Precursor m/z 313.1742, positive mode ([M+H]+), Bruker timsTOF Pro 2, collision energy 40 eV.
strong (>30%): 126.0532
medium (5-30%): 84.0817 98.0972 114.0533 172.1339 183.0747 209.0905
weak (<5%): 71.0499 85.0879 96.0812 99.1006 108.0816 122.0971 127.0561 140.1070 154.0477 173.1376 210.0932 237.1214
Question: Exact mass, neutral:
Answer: 312.1661
Question: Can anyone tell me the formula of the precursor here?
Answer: C13H24F3N2O3+
Question: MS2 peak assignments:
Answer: 209.0905 C8H12F3N2O+; 183.0747 C6H10F3N2O+; 172.1339 C9H18NO2+; 126.0532 C4H7F3N+; 114.0533 C3H7F3N+; 98.0972 C6H12N+; 96.0812 C6H10N+; 84.0817 C5H10N+
Question: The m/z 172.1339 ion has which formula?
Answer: C9H18NO2+
Question: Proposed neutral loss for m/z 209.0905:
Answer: C5H12O2
Question: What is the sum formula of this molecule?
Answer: C13H23F3N2O3
Question: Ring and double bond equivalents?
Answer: 2
Question: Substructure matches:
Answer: amide; methoxy; tertiary amine; morpholine; trifluoromethyl
Question: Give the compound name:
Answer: 2-[6-(methoxymethyl)-2,2-dimethylmorpholin-4-yl]-N-methyl-N-(2,2,2-trifluoroethyl)acetamide
Question: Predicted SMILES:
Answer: COCC1CN(CC(=O)N(C)CC(F)(F)F)CC(C)(C)O1
